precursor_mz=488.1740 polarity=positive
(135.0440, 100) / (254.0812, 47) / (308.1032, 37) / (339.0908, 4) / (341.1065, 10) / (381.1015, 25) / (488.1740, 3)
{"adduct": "[M+H]+", "formula": "C26H25N5O3S", "precursor_ion": "C26H26N5O3S+", "fragments": "381.1015 C19H17N4O3S+; 341.1065 C17H17N4O2S+; 339.0908 C17H15N4O2S+; 135.0440 C8H7O2+", "smiles": "COc1ccccc1C(=O)Nc1ccc(-c2nnc(SCC(=O)Nc3ccc(C)cc3)n2C)cc1", "instrument": "Orbitrap ID-X", "collision_energy": "NCE 45"}
